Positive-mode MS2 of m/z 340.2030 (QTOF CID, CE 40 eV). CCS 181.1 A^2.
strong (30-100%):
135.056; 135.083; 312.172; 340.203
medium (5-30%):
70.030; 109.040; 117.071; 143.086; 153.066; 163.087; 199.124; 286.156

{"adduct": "[M+H]+", "formula": "C20H25N3O2", "smiles": "Cn1ncc(C2CCC2)c1C(=O)N1CCOC(C)(c2ccccc2)C1"}
